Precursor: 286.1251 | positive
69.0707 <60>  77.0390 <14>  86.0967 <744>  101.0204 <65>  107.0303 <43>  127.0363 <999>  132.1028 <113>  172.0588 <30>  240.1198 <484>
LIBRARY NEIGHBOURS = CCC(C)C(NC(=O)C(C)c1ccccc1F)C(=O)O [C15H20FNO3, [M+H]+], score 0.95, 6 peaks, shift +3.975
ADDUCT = [M+H]+
FORMULA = C14H17F2NO3
FRAGMENTS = 240.1198 C13H16F2NO+; 127.0363 C7H5F2+; 86.0967 C5H12N+
DIAGNOSTIC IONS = 86.0967 = leucine/isoleucine immonium
SMILES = CCC(C)C(NC(=O)Cc1ccc(F)cc1F)C(=O)O
INSTRUMENT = Bruker timsTOF Pro 2
COLLISION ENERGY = 20/40/60 eV combined
CCS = 160.0
